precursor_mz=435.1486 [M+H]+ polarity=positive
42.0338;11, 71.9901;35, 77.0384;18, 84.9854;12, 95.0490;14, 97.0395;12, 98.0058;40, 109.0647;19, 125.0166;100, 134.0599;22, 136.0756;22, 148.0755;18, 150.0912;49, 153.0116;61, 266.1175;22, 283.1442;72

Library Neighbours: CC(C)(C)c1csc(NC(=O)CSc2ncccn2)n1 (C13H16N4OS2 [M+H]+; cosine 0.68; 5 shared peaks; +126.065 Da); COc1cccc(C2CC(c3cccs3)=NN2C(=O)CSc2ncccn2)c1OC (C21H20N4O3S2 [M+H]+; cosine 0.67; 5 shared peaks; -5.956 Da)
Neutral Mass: 434.1413
Formula: C23H22N4O3S
Diagnostic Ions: 77.0384 = phenyl
Smiles: O(C)c1ccc(C2CC(c3ccc(OC)cc3)=NN2C(=O)CSc2ncccn2)cc1
Instrument: Orbitrap ID-X, MSn scans merged into one pseudo-MS2
Collision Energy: NCE 15/20/40/60 merged
